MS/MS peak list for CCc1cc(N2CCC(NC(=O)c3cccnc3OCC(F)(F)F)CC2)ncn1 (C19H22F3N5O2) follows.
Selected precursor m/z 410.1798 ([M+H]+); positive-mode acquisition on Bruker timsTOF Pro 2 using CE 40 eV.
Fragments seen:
over 30%	410.1802 [C19H23F3N5O2+] / 204.0277 [C8H5F3NO2+] / 190.1346 / 136.0878
5 to 30%	205.1459 / 162.1038
up to 5%	287.1005 [C13H14F3N2O2+] / 233.1401 [C12H17N4O+] / 124.0877
CCS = 198.8
